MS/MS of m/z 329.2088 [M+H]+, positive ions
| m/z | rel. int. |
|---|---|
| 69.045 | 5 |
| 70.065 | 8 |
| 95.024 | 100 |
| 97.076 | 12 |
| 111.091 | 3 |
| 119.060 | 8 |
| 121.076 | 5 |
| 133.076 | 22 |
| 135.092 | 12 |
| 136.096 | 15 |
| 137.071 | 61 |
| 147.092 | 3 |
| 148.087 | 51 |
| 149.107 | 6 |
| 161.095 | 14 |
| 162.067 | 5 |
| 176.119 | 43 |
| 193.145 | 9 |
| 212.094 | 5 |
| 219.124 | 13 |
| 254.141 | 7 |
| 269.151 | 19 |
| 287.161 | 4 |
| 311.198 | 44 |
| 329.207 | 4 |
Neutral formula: C17H24N6O. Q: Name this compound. N-[5-(4-methylpiperazin-1-yl)pyridin-2-yl]-1-(propan-2-yl)-1H-pyrazole-4-carboxamide. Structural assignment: CC(C)n1cc(C(=O)Nc2ccc(N3CCN(C)CC3)cn2)cn1. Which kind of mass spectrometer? Bruker timsTOF Pro 2. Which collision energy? 40 eV. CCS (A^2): 188.4.
